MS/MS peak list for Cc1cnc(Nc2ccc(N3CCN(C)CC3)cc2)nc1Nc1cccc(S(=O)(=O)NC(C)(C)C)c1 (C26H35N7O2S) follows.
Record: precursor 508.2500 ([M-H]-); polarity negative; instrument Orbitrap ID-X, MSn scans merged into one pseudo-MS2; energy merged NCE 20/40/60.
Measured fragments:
130.0536 -> 14 (C8H6N2-),
131.0488 -> 21,
142.0410 -> 3,
143.0613 -> 4 (C9H7N2-),
144.0566 -> 18,
155.0488 -> 3,
156.0567 -> 30,
157.0644 -> 35,
170.0722 -> 12,
215.1296 -> 100,
301.1447 -> 3,
302.1400 -> 16,
328.1554 -> 7,
329.1632 -> 2,
508.2481 -> 47 (C26H34N7O2S-)
